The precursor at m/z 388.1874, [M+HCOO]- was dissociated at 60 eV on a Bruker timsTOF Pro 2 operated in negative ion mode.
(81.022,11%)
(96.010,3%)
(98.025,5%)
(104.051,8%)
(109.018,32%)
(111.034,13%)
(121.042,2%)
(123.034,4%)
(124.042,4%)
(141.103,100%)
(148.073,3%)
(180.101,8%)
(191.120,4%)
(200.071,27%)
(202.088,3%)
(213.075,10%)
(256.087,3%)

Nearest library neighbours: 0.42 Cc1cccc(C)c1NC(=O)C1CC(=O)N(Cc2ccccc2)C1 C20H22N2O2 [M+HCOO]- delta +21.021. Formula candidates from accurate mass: C19H25N3O3 (-1.1 ppm), C14H26ClN7O (+1.3 ppm), C12H30FN5OS2 (+4.7 ppm), C13H30ClN3O5 (+5.2 ppm); 39 CHNOPSFCl formulas within 10 ppm. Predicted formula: C19H25N3O3. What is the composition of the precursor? C20H26N3O5-. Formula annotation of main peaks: 141.103 C7H13N2O-, 111.034 C5H5NO2-, 109.018 C5H3NO2-. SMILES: NC(=O)CN(C(=O)C1CC(=O)N(Cc2ccccc2)C1)C1CCCC1.
